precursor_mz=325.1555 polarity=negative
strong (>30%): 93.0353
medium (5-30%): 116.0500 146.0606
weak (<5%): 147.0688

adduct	[M-H]-
neutral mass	326.1630
formula	C19H22N2O3
fragments	146.0606 C9H8NO-; 116.0500 C8H6N-; 93.0353 C6H5O-
smiles	CC(C)(CNC(=O)c1ccc(COc2ccccc2)cc1)C(N)=O
instrument	Bruker timsTOF Pro 2
collision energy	60 eV
ccs	191.2
